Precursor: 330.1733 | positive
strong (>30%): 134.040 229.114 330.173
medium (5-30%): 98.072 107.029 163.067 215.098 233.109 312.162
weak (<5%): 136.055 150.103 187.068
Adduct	[M+H]+
Neutral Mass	329.1652
Formula	C17H20FN5O
Precursor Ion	C17H21FN5O+
Fragments	312.162 C17H19FN5+; 233.109 C13H14FN2O+; 229.114 C14H14FN2+; 134.040 C8H5FN+; 98.072 C4H8N3+
Smiles	C(c1cc(F)ccc1C#N)N1CCCC(O)(Cc2nncn2C)C1
Instrument	Bruker timsTOF Pro 2
Collision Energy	stepped 20/40/60 eV
Ccs	171.5
